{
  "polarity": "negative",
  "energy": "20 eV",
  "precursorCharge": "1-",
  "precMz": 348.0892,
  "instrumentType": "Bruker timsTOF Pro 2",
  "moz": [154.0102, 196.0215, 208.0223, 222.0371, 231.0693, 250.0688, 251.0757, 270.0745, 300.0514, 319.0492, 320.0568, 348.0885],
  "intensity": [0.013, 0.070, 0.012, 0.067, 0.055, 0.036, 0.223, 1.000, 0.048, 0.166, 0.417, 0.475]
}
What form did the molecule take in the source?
[M-H]-
Which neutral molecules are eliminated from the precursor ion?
C2H4 (ethylene) to 320.0568
So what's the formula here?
C15H18F3NO3S
Structure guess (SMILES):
CCS(=O)C1CCCCC1NC(=O)c1cc(F)c(F)c(O)c1F
